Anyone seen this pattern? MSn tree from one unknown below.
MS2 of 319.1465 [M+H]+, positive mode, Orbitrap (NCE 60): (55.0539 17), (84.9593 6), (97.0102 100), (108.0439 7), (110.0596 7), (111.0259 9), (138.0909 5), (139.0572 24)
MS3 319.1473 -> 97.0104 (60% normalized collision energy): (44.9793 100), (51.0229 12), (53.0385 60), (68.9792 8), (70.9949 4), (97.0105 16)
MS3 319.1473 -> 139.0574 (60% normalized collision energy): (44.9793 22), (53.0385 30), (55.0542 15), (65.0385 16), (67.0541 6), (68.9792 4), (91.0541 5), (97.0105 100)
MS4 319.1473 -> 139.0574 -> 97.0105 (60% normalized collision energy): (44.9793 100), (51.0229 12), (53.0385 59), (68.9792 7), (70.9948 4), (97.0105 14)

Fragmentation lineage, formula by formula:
C17H23N2O2S+ -(C9H12N2O2)-> C8H11S+ -(C3H6)-> C5H5S+
1. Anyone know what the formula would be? C17H22N2O2S
2. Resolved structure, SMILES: CCOc1ccc(NC(=O)NCC(C)(C)c2ccsc2)cc1
